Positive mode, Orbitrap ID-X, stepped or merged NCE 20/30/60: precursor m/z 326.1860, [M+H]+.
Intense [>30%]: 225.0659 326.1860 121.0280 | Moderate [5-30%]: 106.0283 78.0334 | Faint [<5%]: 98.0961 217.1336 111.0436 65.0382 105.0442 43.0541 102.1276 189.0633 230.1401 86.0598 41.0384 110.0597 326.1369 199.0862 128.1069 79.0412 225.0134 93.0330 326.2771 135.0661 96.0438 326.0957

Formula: C19H23N3O2
Rdbe: 10
Groups: amide; benzene ring; pyridine
Name: N-{4-[(dipropylamino)carbonyl]phenyl}isonicotinamide
Smiles: CCCN(CCC)C(=O)c1ccc(NC(=O)c2ccncc2)cc1
